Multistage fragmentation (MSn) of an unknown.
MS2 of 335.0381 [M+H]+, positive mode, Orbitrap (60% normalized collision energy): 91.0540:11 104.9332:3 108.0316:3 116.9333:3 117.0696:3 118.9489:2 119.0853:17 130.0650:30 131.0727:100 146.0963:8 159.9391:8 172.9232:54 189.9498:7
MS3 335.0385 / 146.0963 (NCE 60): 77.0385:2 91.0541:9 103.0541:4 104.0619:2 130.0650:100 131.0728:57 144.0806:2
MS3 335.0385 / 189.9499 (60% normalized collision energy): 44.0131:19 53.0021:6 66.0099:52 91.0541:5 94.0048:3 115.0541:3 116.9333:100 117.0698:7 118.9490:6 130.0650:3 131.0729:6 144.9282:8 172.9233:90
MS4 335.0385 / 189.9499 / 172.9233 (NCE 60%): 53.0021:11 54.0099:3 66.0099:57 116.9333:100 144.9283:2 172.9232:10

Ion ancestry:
C15H16BrN2O2+, minus C5H4BrNO2 gives C10H12N+
C15H16BrN2O2+, minus C10H11N gives C5H5BrNO2+, minus H3N gives C5H2BrO2+
- Proposed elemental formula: C15H15BrN2O2
- Translate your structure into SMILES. Cc1cc(C)c(C=NNC(=O)c2ccc(Br)o2)c(C)c1
